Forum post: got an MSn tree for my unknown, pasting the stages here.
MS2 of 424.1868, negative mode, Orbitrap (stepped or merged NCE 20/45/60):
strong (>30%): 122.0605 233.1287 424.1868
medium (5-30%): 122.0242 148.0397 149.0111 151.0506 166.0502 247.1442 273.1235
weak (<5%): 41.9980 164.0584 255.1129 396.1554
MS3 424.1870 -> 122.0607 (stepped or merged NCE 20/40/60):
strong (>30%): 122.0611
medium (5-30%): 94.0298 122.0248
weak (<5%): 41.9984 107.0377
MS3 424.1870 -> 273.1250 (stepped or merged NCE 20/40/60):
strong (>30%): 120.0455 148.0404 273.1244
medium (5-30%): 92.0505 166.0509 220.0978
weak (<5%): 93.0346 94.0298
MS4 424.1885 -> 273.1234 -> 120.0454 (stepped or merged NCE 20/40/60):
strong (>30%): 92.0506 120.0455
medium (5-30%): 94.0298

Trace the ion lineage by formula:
C23H26N3O5- -(C16H18N2O4)-> C7H8NO-
C23H26N3O5- -(C8H9NO2)-> C15H17N2O3- -(C8H11NO2)-> C7H6NO-
1. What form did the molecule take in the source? [M-H]-
2. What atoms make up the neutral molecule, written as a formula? C23H27N3O5
3. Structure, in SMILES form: O=C(Cn1c2c(c(=O)n(C3CCCCC3)c1=O)CCC2)Nc1ccc2c(c1)OCCO2
